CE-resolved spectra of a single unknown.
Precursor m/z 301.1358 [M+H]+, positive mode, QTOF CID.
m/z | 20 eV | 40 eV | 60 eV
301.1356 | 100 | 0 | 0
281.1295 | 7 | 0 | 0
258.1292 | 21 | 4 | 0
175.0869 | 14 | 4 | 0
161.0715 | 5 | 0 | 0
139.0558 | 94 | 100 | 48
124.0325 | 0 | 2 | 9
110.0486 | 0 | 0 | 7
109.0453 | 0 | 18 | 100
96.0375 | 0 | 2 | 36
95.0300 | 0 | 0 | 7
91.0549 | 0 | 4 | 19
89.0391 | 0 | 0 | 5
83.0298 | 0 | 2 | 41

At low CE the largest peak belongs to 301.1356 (C17H18FN2O2+); by high CE, 109.0453 (C7H6F+) is largest.
{"fragments": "258.1292 C16H17FNO+, 175.0869 C10H11N2O+, 139.0558 C8H8FO+, 109.0453 C7H6F+, 96.0375 C6H5F+, 83.0298 C5H4F+", "formula": "C17H17FN2O2", "smiles": "COc1ccc(F)c(CNc2ccc3c(c2)C(=O)NCC3)c1"}
